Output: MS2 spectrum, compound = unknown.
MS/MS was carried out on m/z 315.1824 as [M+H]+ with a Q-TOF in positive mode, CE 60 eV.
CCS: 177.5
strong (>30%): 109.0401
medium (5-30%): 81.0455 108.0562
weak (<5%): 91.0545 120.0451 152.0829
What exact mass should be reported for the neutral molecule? 314.1743. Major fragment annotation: 109.0401 C5H5N2O+; 108.0562 C5H6N3+; 81.0455 C4H5N2+. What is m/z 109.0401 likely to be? C5H5N2O+. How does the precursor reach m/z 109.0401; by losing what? C12H18N2O. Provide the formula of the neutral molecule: C17H22N4O2. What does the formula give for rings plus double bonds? 9. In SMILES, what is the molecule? CCOc1ccccc1N1CCN(C(=O)c2cn(C)cn2)CC1.
